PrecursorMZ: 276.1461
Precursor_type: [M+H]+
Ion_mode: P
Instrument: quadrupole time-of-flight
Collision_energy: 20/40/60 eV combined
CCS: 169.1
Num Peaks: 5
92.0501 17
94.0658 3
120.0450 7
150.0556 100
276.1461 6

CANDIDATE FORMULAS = C13H17N5O2 (+2.2 ppm), C11H22N3O3P (-3.8 ppm), C12H21NO6 (+7.0 ppm); 11 CHNOPSFCl formulas within 10 ppm
FORMULA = C13H17N5O2
NAME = N-[(5-ethyl-1H-1,2,4-triazol-3-yl)methyl]-2-methoxy-6-methylpyridine-3-carboxamide
SMILES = CCc1nc(CNC(=O)c2ccc(C)nc2OC)n[nH]1
